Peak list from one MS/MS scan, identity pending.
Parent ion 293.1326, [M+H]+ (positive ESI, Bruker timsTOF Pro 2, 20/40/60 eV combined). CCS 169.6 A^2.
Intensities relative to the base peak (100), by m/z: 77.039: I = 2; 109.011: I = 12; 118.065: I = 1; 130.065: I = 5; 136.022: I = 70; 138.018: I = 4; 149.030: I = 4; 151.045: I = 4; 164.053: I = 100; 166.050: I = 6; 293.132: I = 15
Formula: C15H20N2O2S
Smiles: N1(CC(=O)N2CCOC(C)C2)CCSc2ccccc21
